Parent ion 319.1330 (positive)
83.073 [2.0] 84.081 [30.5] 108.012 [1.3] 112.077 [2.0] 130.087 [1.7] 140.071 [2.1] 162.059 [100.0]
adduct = [M+H]+
formula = C13H22N2O5S
precursor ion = C13H23N2O5S+
fragments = 162.059 C6H12NO2S+; 84.081 C5H10N+
diagnostic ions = 84.081 = tetrahydropyridinium (piperidine type)
smiles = CS(=O)(=O)N1CCCCC1C(=O)N1CCCC(C(=O)O)C1
name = 1-(1-methanesulfonylpiperidine-2-carbonyl)piperidine-3-carboxylic acid
instrument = Bruker timsTOF Pro 2
collision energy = 40 eV
ccs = 164.3
